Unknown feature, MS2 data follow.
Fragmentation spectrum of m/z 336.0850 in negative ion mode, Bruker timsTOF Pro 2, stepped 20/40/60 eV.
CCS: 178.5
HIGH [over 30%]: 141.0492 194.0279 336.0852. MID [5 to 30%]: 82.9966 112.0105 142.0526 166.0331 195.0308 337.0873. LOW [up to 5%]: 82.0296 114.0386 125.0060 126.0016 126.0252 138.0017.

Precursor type [M-H]-; M(neutral) = 336.0850 + 1.0073 = 337.0923 Da.
Of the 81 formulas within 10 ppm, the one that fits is C15H19N3O2S2 (+1.2 ppm, RDBE 8).
Given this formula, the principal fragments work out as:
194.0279 C9H8NO2S-, loss of C6H10N2S
166.0331 C8H8NOS-, loss of C7H10N2OS
141.0492 C6H9N2S-, loss of C9H9NO2S
112.0105 C4H4N2S-, loss of C11H14NO2S
82.9966 C4H3S-, loss of C11H15N3O2S
The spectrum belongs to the C15H19N3O2S2 compound CCc1nc(NC(=O)CCCNC(=O)c2ccsc2)sc1C.
